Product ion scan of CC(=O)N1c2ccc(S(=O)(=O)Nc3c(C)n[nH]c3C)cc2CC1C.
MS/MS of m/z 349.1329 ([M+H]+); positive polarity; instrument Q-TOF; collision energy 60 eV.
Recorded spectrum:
182.028 (5, C8H8NO2S+), 180.049 (34, C9H10NOS+), 175.100 (8), 165.025 (10), 148.077 (13, C9H10NO+), 133.089 (19, C9H11N+), 132.081 (15, C9H10N+), 132.070 (3), 131.074 (4, C9H9N+), 130.065 (4, C9H8N+), 118.066 (100, C8H8N+), 117.058 (37, C8H7N+), 111.080 (5), 110.072 (9, C5H8N3+), 106.065 (6, C7H8N+), 103.056 (2), 91.055 (5, C7H7+), 70.054 (4)
